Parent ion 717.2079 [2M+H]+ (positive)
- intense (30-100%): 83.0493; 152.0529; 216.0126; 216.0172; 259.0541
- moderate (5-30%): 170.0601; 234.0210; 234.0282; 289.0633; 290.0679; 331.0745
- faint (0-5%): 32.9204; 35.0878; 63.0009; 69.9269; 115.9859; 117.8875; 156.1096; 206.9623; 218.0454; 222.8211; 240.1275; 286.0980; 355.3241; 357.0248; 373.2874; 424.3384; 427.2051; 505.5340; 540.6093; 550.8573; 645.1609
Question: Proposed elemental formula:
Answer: C15H19FN2O5S
Question: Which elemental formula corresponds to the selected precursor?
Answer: C30H39F2N4O10S2+
Question: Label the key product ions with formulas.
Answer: 216.0126 C8H7FNO3S+, 83.0493 C5H7O+
Question: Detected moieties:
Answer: amide; sulfonamide; benzene ring; morpholine; aryl fluoride
Question: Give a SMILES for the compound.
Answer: CC(=O)Nc1cc(S(=O)(=O)N2CCOCC23CCOC3)ccc1F
Question: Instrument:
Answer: Bruker timsTOF Pro 2
Question: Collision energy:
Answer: 60 eV
Question: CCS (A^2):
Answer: 238.7
